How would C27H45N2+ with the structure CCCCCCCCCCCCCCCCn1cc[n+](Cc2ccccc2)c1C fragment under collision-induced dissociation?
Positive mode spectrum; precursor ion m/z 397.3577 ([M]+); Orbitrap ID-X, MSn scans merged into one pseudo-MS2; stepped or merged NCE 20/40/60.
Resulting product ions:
mass=51.0230;height=2.4
mass=63.0229;height=2.6
mass=65.0386;height=21.2
mass=91.0541;height=100.0 (C7H7+)
mass=95.0603;height=3.6 (C5H7N2+)
mass=173.1076;height=4.1 (C11H13N2+)
mass=397.3579;height=31.3 (C27H45N2+)
